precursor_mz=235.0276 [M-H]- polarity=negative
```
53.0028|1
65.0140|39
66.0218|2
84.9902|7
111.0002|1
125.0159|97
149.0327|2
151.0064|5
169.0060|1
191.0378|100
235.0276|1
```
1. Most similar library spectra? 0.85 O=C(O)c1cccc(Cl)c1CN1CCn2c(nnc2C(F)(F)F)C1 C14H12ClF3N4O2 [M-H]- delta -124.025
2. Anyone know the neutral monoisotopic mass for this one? 236.0353
3. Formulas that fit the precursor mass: C10H9N2O3P (-0.9 ppm), C11H9ClN2O2 (-1.6 ppm), C5H10F2O8 (+2.1 ppm), C7H7F3N4S (+2.2 ppm), C5H9F4N2O2P (+4.7 ppm); 11 CHNOPSFCl formulas within 5 ppm
4. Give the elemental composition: C11H9ClN2O2
5. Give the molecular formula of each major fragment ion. 191.0378 C10H8ClN2-, 125.0159 C7H6Cl-, 65.0140 C3HN2-
6. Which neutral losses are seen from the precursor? CO2 (carbon dioxide) to 191.0378
7. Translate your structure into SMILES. O=C(O)c1cnn(Cc2ccc(Cl)cc2)c1
8. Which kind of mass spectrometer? Orbitrap ID-X
9. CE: 30% (normalized)
